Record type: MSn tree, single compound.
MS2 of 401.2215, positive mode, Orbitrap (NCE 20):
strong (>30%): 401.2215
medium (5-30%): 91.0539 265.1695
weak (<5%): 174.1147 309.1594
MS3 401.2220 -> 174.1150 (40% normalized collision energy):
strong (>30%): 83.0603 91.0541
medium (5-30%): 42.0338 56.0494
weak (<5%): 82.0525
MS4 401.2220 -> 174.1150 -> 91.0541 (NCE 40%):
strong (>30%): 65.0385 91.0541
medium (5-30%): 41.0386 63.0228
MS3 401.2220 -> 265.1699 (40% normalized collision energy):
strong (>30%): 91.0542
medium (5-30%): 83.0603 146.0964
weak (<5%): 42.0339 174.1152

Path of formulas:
C26H29N2O2+ -(C15H15O2)-> C11H14N2+ -(C4H7N2)-> C7H7+
C26H29N2O2+ -(C8H8O2)-> C18H21N2+
adduct	[M+H]+
formula	C26H28N2O2
name	Benzyl (R)-1,4-dibenzylpiperazine-2-carboxylate
smiles	O=C(OCc1ccccc1)C1CN(Cc2ccccc2)CCN1Cc1ccccc1
